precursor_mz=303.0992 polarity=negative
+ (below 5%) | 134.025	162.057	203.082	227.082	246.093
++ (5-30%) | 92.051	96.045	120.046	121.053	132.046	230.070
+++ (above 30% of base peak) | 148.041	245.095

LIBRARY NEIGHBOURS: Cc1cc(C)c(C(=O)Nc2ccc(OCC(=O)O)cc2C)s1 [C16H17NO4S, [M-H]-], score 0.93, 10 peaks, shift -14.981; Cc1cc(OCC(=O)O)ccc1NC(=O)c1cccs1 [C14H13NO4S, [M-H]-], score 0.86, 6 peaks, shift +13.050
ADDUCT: [M-H]-
NEUTRAL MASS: 304.1059
CANDIDATE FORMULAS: C11H12F4N6 (+1.7 ppm), C15H16N2O5 (+1.8 ppm), C8H13F5N6O (-2.1 ppm), C16H12N6O (-2.6 ppm), C15H25ClS2 (-7.1 ppm); 49 CHNOPSFCl formulas within 10 ppm
FORMULA: C15H16N2O5
GROUPS: carboxylic acid; amide; benzene ring
SMILES: Cc1nc(C)c(C(=O)Nc2ccc(OCC(=O)O)cc2C)o1
INSTRUMENT: Bruker timsTOF Pro 2
COLLISION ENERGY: 40 eV
CCS: 171.2
